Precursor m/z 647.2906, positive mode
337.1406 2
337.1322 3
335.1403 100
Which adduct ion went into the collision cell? [2M+Na]+. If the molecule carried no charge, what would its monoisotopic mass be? 312.1508. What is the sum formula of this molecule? C15H24N2O3S. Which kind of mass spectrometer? Bruker timsTOF Pro 2. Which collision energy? 40 eV. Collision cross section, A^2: 240.2.
